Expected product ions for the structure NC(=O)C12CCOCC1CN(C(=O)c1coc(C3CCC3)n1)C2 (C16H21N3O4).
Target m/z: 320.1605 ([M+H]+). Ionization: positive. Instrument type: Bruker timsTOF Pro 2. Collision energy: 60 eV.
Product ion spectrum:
65.039   32 "C5H5+" / 67.055   231 "C5H7+" / 77.040   42 "C6H5+" / 93.057   50 "C6H7N+" / 94.066   193 "C6H8N+" / 122.024   269 "C6H4NO2+" / 122.060   371 "C7H8NO+" / 150.055   1000 "C8H8NO2+"
Collision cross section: 176.0
